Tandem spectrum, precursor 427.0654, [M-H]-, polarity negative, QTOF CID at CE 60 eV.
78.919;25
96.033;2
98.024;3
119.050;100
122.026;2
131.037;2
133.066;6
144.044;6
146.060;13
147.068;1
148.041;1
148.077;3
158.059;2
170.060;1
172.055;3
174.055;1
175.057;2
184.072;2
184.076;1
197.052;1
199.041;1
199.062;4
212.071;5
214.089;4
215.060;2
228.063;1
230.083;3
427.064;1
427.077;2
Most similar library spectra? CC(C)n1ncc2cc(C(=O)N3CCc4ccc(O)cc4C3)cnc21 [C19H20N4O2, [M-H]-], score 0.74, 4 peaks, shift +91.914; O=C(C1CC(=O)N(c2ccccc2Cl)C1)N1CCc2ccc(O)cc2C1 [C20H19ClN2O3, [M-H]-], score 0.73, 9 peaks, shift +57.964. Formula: C21H21BrN2O3. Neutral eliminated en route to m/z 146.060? C12H12BrNO2. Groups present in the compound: amide, lactam, phenol, benzene ring, aryl bromide. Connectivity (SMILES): Cc1cc(N2CC(C(=O)N3CCc4ccc(O)cc4C3)CC2=O)ccc1Br.
